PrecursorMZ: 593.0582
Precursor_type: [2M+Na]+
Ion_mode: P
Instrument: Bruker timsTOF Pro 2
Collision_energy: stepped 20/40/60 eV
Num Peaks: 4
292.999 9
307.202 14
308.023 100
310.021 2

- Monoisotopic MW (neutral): 285.0339
- Formula: C11H12ClN3O2S
- Determine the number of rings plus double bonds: 7
